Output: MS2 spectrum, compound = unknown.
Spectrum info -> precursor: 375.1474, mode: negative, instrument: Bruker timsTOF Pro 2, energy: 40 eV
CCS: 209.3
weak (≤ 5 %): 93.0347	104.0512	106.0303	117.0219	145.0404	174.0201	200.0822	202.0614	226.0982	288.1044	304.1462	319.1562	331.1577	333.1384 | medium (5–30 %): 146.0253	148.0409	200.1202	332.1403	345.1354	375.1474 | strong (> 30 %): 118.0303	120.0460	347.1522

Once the [M-H]- adduct is accounted for, M = 375.1474 + 1.0073 = 376.1547 Da.
Tolerance 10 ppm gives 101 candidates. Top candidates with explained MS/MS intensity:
C18H21FN4O4 0.0 ppm, 99%
C12H22FN8O3P +2.7 ppm, 100%
C21H20N4O3 +3.0 ppm, 100%
Coverage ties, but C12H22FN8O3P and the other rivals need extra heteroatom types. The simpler C21H20N4O3 is right (+3.0 ppm; RDBE 14).
Can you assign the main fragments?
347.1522 C20H19N4O2-, loss of carbon monoxide (CO)
345.1354 C20H17N4O2-, loss of formaldehyde (CH2O)
332.1403 C20H18N3O2-, loss of isocyanic acid (CHNO)
200.1202 C12H14N3-, loss of C9H5NO3
148.0409 C8H6NO2-, loss of C13H13N3O
120.0460 C7H6NO-, loss of C14H13N3O2
118.0303 C7H4NO-, loss of C14H15N3O2
Record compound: N-[1-(3,5-dimethylphenyl)-5-methyl-1H-pyrazol-3-yl]-3-oxo-3,4-dihydro-2H-1,4-benzoxazine-6-carboxamide [C21H20N4O3] Cc1cc(C)cc(-n2nc(NC(=O)c3ccc4c(c3)NC(=O)CO4)cc2C)c1
